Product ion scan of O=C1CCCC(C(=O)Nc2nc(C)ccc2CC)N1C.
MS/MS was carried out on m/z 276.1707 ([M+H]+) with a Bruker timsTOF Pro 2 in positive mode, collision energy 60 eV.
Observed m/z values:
84.082[1000] <C5H10N+>, 120.081[883] <C8H10N+>, 112.076[656] <C6H10NO+>, 137.108[250] <C8H13N2+>, 92.050[217] <C6H6N+>, 77.039[198] <C6H5+>, 82.066[163] <C5H8N+>, 122.084[138] <C7H10N2+>, 104.050[81] <C7H6N+>, 91.055[74] <C7H7+>, 80.050[62] <C5H6N+>, 105.058[58] <C7H7N+>, 133.076[57] <C8H9N2+>, 159.092[52] <C10H11N2+>, 145.077[44] <C9H9N2+>
